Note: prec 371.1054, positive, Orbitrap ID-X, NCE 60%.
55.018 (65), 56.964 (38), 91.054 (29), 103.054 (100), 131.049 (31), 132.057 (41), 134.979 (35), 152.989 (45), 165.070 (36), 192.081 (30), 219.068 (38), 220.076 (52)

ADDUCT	[M+H]+
FORMULA	C19H18N2O4S
FRAGMENTS	220.076 C15H10NO+, 192.081 C14H10N+, 55.018 C3H3O+
SMILES	CCC(=O)NS(=O)(=O)c1ccc(-c2c(-c3ccccc3)noc2C)cc1
NAME	Parecoxib
